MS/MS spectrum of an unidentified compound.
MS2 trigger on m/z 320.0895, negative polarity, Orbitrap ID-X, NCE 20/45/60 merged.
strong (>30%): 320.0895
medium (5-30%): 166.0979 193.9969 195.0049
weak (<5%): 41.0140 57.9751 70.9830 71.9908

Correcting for [M-H]-, the parent compound comes out at 320.0895 + 1.0073 = 321.0968 Da.
Candidates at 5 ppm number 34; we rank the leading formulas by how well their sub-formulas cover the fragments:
C15H19N3OS2 -0.6 ppm, 100%
C12H20FN3O2S2 -4.1 ppm, 100%
C7H21ClFN7S2 -1.4 ppm, 90%
C11H16FN3O7 -1.4 ppm, 87%
C14H15N3O6 +2.2 ppm, 87%
Tie-break: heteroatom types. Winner C15H19N3OS2 (-0.6 ppm, RDBE 8); runner-up C12H20FN3O2S2 needs more element kinds.
Candidate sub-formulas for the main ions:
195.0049 C8H7N2S2-, loss of C7H11NO
193.9969 C8H6N2S2-, loss of C7H12NO
Substructure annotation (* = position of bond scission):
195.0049 *Nc1nc(-c2ccc(C)s2)cs1
193.9969 *Nc1nc(-c2ccc(C)s2)cs1
Annotation: Cc1ccc(-c2csc(NC(=O)CCC3CCNC3)n2)s1, C15H19N3OS2
Chiral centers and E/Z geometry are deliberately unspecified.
